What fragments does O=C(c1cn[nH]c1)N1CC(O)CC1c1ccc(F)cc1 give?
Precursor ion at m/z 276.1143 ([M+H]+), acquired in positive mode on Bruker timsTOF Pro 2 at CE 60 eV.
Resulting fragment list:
strong (>30%): 95.025
medium (5-30%): 127.055 146.053
weak (<5%): 109.045 145.045
CCS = 160.6
